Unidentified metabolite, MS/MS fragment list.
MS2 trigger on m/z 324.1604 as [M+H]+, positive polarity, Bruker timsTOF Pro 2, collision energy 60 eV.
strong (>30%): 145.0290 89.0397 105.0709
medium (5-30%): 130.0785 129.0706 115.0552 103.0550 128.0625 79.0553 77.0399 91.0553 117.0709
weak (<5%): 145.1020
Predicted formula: C20H21NO3
Putative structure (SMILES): Cc1ccc(CC(CO)CNC(=O)c2cc3ccccc3o2)cc1
Record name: N-{3-hydroxy-2-[(4-methylphenyl)methyl]propyl}-1-benzofuran-2-carboxamide
